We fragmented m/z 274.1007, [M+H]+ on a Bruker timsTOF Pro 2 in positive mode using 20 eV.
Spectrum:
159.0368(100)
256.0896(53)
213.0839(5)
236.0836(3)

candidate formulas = C14H15N3OS (-0.6 ppm), C11H13F2N3O3 (+3.4 ppm), C6H14ClF2N7O (+6.5 ppm), C11H13F6N (-6.6 ppm), C6H11F4N7O (-9.9 ppm); 27 CHNOPSFCl formulas within 10 ppm
formula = C11H13F2N3O3
neutral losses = H2O (water) to 256.0896
groups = carboxylic acid, amide, pyrazole
smiles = Cn1ncc(C(=O)NCC2(C(=O)O)CC2)c1C(F)F
name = 1-({[5-(difluoromethyl)-1-methyl-1H-pyrazol-4-yl]formamido}methyl)cyclopropane-1-carboxylic acid
